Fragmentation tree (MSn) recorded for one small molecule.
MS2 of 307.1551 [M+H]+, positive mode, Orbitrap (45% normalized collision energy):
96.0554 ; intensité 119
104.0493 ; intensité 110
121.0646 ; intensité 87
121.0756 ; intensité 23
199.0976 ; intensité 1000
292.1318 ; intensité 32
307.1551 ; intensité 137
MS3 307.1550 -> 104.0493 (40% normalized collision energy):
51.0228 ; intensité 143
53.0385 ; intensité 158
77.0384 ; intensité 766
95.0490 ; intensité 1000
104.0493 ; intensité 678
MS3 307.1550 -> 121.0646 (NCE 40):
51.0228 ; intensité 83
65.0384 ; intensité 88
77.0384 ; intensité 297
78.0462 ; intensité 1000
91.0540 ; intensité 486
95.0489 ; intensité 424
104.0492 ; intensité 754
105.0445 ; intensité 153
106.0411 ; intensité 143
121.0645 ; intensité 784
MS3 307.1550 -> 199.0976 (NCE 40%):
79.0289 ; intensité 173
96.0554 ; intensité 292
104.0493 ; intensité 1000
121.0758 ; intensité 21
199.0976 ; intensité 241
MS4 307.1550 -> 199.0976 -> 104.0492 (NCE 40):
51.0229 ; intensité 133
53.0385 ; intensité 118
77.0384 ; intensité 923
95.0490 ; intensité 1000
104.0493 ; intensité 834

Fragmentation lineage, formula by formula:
C18H19N4O+ -(C10H10N4)-> C8H9O+
C18H19N4O+ -(C7H8O)-> C11H11N4+
Q: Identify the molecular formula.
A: C18H18N4O
Q: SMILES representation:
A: COc1ccc(Cc2c(N)nc(-c3ccccc3)nc2N)cc1
